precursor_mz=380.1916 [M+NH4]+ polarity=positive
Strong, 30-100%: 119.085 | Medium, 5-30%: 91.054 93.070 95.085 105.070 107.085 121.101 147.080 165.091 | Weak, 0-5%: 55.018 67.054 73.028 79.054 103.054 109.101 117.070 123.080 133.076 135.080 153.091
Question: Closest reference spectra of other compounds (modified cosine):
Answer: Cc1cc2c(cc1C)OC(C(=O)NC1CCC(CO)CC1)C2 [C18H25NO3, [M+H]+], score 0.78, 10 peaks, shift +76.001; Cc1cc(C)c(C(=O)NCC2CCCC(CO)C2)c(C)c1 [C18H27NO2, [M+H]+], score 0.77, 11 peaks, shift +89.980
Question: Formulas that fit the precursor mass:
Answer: C12H22F4N4O4 (+0.2 ppm), C16H26O9 (+0.3 ppm), C19H29Cl2FO (-0.5 ppm), C16H30Cl2F2O2 (-3.6 ppm), C23H20F2N2 (-4.6 ppm); 39 CHNOPSFCl formulas within 5 ppm
Question: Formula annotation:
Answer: C16H26O9
Question: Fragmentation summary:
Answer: 147.080 C10H11O+, 121.101 C9H13+, 119.085 C9H11+, 107.085 C8H11+, 105.070 C8H9+, 95.085 C7H11+, 93.070 C7H9+, 91.054 C7H7+
Question: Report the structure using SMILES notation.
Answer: CC1=C(COC2OC(CO)C(O)C(O)C2O)C(C(CO)C(=O)O)CC1
Question: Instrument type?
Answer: Orbitrap ID-X
Question: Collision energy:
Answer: NCE 60%
